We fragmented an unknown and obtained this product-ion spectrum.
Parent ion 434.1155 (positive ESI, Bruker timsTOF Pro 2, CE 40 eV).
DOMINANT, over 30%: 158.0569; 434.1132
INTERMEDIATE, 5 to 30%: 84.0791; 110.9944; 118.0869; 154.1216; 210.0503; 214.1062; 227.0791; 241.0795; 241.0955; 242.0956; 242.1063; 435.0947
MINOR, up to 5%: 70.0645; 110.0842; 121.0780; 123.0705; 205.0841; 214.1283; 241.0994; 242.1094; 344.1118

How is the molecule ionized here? [M+Na]+
neutral_monoisotopic_mass: 411.1253
Calculated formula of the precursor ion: C21H21N3NaO4S+
What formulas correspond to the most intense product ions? 241.0955 C12H14N2NaO2+; 227.0791 C11H12N2NaO2+; 158.0569 C8H9NNaO+; 70.0645 C4H8N+
Fragment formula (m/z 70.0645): C4H8N+
Product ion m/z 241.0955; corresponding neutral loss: C9H7NO2S
Marker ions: 70.0645 = pyrrolinium (proline/pyrrolidine immonium)
Which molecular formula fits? C21H21N3O4S
How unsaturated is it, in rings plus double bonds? 13
List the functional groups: lactam, methoxy, sulfonamide, benzene ring, pyridine
Predicted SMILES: COc1ccccc1N1CCC(N(C)S(=O)(=O)c2cccc3cnccc23)C1=O
